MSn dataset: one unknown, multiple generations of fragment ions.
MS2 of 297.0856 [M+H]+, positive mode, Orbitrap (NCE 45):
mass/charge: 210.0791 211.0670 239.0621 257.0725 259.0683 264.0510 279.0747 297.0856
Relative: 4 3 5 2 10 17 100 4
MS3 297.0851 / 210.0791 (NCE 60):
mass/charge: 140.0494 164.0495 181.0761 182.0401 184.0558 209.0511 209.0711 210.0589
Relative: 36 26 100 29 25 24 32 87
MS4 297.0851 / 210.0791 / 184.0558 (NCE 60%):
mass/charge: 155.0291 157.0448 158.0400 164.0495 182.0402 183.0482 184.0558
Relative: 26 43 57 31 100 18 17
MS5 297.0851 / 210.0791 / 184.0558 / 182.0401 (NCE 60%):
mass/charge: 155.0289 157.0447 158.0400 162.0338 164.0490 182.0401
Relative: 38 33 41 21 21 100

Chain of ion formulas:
C14H12F3N2O2+, minus CH2F3O gives C13H10N2O+
{"formula": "C14H11F3N2O2", "class": "Benzenoids > Benzene and substituted derivatives > Trifluoromethylbenzenes", "smiles": "Cc1c(Nc2ncccc2C(=O)O)cccc1C(F)(F)F", "name": "Flunixin"}
